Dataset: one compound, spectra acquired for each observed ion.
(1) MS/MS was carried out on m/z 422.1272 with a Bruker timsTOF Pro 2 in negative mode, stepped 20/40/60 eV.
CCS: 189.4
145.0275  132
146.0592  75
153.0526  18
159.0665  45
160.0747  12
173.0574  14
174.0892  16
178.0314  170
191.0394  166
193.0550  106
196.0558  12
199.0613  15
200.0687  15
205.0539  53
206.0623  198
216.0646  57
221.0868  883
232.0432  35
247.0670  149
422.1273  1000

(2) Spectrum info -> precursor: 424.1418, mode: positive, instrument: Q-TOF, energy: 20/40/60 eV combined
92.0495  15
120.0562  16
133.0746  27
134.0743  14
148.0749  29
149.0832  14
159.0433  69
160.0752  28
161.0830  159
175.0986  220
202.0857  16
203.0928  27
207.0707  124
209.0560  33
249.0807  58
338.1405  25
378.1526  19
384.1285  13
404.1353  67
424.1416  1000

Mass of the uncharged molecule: 423.1345 from 422.1272 as [M-H]-, 423.1345 from 424.1418 as [M+H]+.
{"formula": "C19H20F3N5OS", "fragments": "from the [M+H]+ precursor, 404.1353 C19H20F2N5OS+; 249.0807 C11H13N4OS+", "smiles": "CSc1nc2nc(C)c(CCC(=O)NCc3cccc(C(F)(F)F)c3)c(C)n2n1"}
